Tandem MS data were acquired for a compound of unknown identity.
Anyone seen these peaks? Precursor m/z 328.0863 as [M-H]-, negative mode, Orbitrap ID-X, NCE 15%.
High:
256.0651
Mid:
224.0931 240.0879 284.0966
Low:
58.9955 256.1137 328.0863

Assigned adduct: [M-H]-. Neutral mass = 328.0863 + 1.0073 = 329.0936 Da.
formula_candidates=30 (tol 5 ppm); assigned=C15H15N5O2S; error=-3.2 ppm; rdbe=11
Formulas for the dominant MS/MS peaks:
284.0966 C14H14N5S-, loss of carbon dioxide (CO2)
256.0651 C12H10N5S-, loss of C3H4O2
224.0931 C12H10N5-, loss of C3H4O2S
Solution: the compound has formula C15H15N5O2S and SMILES CC(Sc1nc2c(N)ncnc2n1Cc1ccccc1)C(=O)O.
